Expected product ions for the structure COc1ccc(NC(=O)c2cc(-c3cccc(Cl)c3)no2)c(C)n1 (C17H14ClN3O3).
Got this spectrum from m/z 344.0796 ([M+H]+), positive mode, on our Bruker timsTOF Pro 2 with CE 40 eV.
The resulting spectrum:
30-100% | 150.043; 165.067
5-30% | 133.040; 149.071; 150.011; 178.006
0-5% | 105.045; 122.048; 123.056; 136.063
Ion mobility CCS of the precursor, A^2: 188.3
